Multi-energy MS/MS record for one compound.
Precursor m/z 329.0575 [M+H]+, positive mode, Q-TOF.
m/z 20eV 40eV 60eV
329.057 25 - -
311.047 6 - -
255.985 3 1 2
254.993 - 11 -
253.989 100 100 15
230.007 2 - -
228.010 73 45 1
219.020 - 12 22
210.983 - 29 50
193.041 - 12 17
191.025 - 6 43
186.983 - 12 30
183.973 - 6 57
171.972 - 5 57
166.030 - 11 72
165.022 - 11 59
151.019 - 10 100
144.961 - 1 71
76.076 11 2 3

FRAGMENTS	253.989 C10H6Cl2N3O+; 228.010 C9H8Cl2N3+; 210.983 C9H5Cl2N2+; 144.961 C6H3Cl2+; 76.076 C3H10NO+
FORMULA	C13H14Cl2N4O2
NAME	1-[1-(2,4-dichlorophenyl)-1H-pyrazol-3-yl]-3-(3-hydroxypropyl)urea
SMILES	O=C(NCCCO)Nc1ccn(-c2ccc(Cl)cc2Cl)n1
